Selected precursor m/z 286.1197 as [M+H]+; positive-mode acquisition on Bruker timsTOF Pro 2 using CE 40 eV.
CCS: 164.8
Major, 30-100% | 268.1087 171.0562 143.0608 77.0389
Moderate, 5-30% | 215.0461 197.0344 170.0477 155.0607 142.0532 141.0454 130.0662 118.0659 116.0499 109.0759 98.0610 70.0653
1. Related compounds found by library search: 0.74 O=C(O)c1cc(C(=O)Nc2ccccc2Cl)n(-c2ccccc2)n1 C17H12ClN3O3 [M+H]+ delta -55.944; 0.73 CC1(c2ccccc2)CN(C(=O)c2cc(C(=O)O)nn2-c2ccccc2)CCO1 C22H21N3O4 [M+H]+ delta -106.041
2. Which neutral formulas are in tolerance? C10H18F3N3OS (+0.5 ppm), C15H15N3O3 (+3.8 ppm), C10H21FNO5P (-6.0 ppm); 29 CHNOPSFCl formulas within 10 ppm
3. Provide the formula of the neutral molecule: C15H15N3O3
4. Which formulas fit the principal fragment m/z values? 268.1087 C15H14N3O2+; 197.0344 C11H5N2O2+; 171.0562 C10H7N2O+; 155.0607 C10H7N2+; 143.0608 C9H7N2+; 142.0532 C9H6N2+; 98.0610 C5H8NO+; 77.0389 C6H5+
5. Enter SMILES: CN(C(=O)c1cc(C(=O)O)nn1-c1ccccc1)C1CC1
